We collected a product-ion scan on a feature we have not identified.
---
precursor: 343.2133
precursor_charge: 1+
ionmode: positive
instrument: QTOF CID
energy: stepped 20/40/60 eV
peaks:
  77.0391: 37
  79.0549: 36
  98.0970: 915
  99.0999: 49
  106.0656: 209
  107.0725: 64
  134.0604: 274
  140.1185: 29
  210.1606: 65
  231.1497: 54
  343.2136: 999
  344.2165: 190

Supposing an [M+H]+ ion, M works out to 343.2133 - 1.0073 = 342.2060 Da.
Accurate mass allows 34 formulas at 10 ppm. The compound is C19H26N4O2 (+1.3 ppm, 9 rings plus double bonds).
Fragment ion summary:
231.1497 C14H19N2O+, loss of C5H8N2O
210.1606 C11H20N3O+, loss of C8H7NO
134.0604 C8H8NO+, loss of C11H19N3O
106.0656 C7H8N+, loss of C12H19N3O2
98.0970 C6H12N+, loss of C13H15N3O2
79.0549 C6H7+, loss of C13H20N4O2
77.0391 C6H5+, loss of C13H22N4O2
Assign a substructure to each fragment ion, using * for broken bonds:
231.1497 *C1CCCCCN1C(=O)Cc1ccc(C)nc1
210.1606 *N1CCCCCC1c1noc(C(C)C)n1
134.0604 *C(=O)Cc1ccc(C)nc1
106.0656 *Cc1ccc(C)nc1
Structure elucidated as Cc1ccc(CC(=O)N2CCCCCC2c2noc(C(C)C)n2)cn1; its formula is C19H26N4O2.
